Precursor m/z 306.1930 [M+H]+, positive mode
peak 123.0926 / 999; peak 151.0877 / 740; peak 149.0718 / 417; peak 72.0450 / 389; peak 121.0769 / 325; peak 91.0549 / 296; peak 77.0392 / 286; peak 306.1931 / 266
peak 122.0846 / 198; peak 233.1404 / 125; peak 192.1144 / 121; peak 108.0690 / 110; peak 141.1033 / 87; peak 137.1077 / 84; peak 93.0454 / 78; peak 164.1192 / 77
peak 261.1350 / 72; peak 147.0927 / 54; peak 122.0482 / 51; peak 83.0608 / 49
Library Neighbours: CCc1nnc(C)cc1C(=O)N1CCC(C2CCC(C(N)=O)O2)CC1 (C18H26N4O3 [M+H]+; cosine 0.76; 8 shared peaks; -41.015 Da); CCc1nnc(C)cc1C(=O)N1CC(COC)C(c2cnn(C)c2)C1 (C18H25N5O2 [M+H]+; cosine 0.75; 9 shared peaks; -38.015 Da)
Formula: C15H23N5O2
Fragments: 151.0877 C8H11N2O+; 149.0718 C8H9N2O+; 123.0926 C7H11N2+; 121.0769 C7H9N2+; 72.0450 C3H6NO+
Rdbe: 7
Groups: amide; urea; piperazine
Smiles: CCc1cc(C(=O)N2CCN(C(=O)N(C)C)CC2)c(C)nn1
Instrument: Bruker timsTOF Pro 2
Collision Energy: 40 eV
Ccs: 170.9
